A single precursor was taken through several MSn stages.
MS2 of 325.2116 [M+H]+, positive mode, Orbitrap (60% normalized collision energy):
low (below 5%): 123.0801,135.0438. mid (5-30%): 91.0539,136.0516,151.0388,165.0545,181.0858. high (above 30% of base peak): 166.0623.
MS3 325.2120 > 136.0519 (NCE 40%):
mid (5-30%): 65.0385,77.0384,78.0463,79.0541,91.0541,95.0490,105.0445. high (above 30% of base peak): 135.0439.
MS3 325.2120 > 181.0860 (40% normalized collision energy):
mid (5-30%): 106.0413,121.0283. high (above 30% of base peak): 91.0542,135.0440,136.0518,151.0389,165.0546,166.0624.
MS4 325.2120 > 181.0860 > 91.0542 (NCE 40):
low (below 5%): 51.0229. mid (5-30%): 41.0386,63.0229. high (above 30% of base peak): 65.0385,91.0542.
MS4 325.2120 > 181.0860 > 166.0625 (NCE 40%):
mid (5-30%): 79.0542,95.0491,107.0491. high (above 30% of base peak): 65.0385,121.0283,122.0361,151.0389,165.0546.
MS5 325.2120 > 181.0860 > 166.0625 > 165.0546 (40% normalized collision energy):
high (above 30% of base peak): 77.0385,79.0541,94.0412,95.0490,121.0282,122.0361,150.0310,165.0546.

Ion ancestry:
C17H29N2O4+ -(C9H21N2O2)-> C8H8O2+
C17H29N2O4+ -(C7H16N2O)-> C10H13O3+ -(C3H6O3)-> C7H7+
C17H29N2O4+ -(C7H16N2O)-> C10H13O3+ -(CH3)-> C9H10O3+ -(H)-> C9H9O3+
Formula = C17H28N2O4
Smiles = COc1ccc(CNCCCN2CCOCC2)c(OC)c1OC
